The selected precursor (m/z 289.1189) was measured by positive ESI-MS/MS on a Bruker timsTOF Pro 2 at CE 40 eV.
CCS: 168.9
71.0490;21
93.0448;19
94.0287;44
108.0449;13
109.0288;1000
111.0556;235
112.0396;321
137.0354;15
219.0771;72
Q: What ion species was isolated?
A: [M+H]+
Q: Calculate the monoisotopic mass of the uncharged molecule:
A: 288.1110
Q: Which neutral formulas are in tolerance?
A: C10H19F3N2O2S (-1.1 ppm), C15H16N2O4 (+2.1 ppm), C16H12N6 (-2.5 ppm), C10H17ClN6O2 (+5.1 ppm), C8H13FN8O3 (+7.5 ppm); 38 CHNOPSFCl formulas within 10 ppm
Q: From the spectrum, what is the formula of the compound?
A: C15H16N2O4
Q: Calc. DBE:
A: 9
Q: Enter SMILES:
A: Cc1occc1C(=O)Nc1ccnc(OC2CCOC2)c1
Q: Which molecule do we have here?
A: 2-methyl-N-[2-(oxolan-3-yloxy)pyridin-4-yl]furan-3-carboxamide
